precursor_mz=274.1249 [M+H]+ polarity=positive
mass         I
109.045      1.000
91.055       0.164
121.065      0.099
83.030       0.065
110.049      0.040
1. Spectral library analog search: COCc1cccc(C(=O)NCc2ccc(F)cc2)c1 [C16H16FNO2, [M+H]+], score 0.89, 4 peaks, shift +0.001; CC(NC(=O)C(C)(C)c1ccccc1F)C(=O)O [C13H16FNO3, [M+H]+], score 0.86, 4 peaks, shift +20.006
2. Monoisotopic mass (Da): 273.1165
3. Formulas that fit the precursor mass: C13H17F2NO3 (-0.1 ppm), C16H16FNO2 (+4.1 ppm), C11H17ClFN5 (+7.2 ppm); 20 CHNOPSFCl formulas within 10 ppm
4. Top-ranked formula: C16H16FNO2
5. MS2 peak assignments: 121.065 C8H9O+; 109.045 C7H6F+
6. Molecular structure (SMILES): COc1ccccc1CC(=O)NCc1ccc(F)cc1
7. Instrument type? Bruker timsTOF Pro 2
8. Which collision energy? 40 eV
